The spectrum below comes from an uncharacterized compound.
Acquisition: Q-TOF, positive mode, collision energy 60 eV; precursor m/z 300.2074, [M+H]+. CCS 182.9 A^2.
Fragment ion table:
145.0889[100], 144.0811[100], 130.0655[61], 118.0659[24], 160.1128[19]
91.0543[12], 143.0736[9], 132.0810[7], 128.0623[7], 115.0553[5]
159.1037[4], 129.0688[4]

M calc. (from [M+H]+): 300.2074 - 1.0073 = 299.2001 Da
At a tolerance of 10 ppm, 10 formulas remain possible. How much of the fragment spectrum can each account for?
C18H25N3O +1.2 ppm, 99%
C8H23F2N9O +2.5 ppm, 37%
C15H26FN3O2 -2.6 ppm, 8%
C11H22FN9 +6.4 ppm, 53%
The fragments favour C18H25N3O (+1.2 ppm; RDBE 8).
Can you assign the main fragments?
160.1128 C11H14N+, loss of C7H12N2O
145.0889 C10H11N+, loss of C8H15N2O
144.0811 C10H10N+, loss of C8H16N2O
143.0736 C10H9N+, loss of C8H17N2O
130.0655 C9H8N+, loss of C9H18N2O
118.0659 C8H8N+, loss of C10H18N2O
91.0543 C7H7+, loss of C11H19N3O; benzyl/tropylium
Structural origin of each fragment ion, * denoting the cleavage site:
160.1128 *CNc1cccc2c1CCCC2
145.0889 *Nc1cccc2c1CCCC2
144.0811 *Nc1cccc2c1CCCC2
These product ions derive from C1CCCc2c1cccc2NCc1nc(CCC(C)C)no1, molecular formula C18H25N3O.
